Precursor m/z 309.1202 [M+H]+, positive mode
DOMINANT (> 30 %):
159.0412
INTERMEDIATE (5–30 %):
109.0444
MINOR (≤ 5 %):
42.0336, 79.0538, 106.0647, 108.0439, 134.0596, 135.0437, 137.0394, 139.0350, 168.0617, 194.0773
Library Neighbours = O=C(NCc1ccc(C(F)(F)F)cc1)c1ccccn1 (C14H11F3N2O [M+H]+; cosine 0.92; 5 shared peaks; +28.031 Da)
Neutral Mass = 308.1136
Formula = C16H15F3N2O
Smiles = FC(F)(F)c1ccccc1CN1CC(Oc2ccncc2)C1
Instrument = Orbitrap ID-X
Collision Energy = 60% (normalized)
